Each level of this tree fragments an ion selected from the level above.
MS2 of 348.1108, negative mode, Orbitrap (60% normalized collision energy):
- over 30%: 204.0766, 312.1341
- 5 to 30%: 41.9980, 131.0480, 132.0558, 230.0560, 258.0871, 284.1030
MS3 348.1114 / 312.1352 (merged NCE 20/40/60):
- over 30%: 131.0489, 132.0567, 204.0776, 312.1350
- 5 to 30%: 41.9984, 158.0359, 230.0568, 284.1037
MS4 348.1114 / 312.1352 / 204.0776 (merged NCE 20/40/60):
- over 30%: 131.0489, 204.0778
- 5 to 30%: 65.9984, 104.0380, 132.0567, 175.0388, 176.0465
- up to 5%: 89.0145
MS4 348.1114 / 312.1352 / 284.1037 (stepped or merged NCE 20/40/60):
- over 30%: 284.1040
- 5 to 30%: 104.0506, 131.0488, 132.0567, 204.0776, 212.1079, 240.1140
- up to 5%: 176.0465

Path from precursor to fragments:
C17H19ClN3O3-, minus ClH gives C17H18N3O3-, minus C7H8O gives C10H10N3O2-
C17H19ClN3O3-, minus ClH gives C17H18N3O3-, minus C2H4 gives C15H14N3O3-
- How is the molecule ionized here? [M+Cl]-
- Predicted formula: C17H19N3O3
- Assigned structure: CCOC(=O)c1cnn2ccc(NC(=O)C3CC=CCC3)cc12
